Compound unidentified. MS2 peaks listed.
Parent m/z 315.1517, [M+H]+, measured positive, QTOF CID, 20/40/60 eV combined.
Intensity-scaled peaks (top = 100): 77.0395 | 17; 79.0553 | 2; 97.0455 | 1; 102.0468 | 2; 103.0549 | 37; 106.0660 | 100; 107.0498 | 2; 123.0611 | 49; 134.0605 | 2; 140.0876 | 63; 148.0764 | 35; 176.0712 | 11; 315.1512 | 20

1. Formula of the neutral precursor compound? C18H19FN2O2
2. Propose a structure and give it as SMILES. CC(=O)Nc1ccc(CC(=O)NCCc2cccc(F)c2)cc1
